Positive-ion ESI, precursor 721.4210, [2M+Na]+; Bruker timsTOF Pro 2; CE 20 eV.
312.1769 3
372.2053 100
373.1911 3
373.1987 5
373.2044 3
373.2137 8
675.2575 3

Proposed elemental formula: C19H28FN3O2. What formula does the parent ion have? C38H56F2N6NaO4+.
